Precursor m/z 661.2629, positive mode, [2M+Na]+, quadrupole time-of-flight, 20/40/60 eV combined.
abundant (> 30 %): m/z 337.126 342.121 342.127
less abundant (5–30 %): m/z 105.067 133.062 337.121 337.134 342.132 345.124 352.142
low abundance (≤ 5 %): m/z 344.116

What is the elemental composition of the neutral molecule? C16H21N3O2S. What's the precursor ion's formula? C32H42N6NaO4S2+. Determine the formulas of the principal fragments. 133.062 C7H10NaO+. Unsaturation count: 8. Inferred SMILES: C1(Sc2nc(O)cc(C3CC3)n2)CC2CCCCC2NC1=O.
